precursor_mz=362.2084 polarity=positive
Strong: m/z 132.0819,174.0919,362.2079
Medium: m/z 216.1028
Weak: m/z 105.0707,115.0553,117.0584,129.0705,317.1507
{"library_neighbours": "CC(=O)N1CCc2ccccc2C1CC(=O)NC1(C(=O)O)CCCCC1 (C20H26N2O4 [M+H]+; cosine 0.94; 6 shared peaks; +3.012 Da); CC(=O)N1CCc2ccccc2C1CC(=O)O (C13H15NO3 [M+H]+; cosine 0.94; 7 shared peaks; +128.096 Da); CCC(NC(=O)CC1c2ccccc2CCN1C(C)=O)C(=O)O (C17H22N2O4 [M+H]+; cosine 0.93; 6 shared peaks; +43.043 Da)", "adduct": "[M+H]+", "formula": "C19H27N3O4", "fragments": "317.1507 C17H21N2O4+, 216.1028 C13H14NO2+, 174.0919 C11H12NO+, 132.0819 C9H10N+", "name": "2-[2-(2-acetyl-1,2,3,4-tetrahydroisoquinolin-1-yl)-N-[2-(dimethylamino)ethyl]acetamido]acetic acid", "smiles": "C1(CC(=O)N(CCN(C)C)CC(=O)O)c2ccccc2CCN1C(C)=O", "instrument": "Bruker timsTOF Pro 2", "collision_energy": "stepped 20/40/60 eV", "ccs": "179.5"}
